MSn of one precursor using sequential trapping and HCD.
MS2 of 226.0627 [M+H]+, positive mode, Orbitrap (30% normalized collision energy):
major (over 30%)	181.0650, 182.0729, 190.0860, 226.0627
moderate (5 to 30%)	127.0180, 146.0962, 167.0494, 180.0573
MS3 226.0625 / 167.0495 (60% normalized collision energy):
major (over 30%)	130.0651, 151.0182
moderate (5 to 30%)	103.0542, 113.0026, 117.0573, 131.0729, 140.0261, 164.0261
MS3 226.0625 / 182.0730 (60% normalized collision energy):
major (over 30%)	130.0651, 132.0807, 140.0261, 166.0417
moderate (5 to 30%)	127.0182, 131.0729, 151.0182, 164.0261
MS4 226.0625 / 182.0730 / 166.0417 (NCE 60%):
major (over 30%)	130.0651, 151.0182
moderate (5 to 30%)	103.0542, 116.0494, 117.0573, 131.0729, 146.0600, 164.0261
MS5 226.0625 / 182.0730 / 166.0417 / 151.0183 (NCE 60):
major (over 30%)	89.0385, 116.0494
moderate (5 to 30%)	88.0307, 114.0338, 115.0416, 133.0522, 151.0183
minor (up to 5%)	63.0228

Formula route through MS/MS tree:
C11H13ClNO2+, minus C2H3O2 gives C9H10ClN+
C11H13ClNO2+, minus CO2 gives C10H13ClN+, minus CH4 gives C9H9ClN+, minus CH3 gives C8H6ClN+
{"formula": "C11H12ClNO2", "smiles": "CC1(C)C(C(=O)O)C1c1ccncc1Cl"}
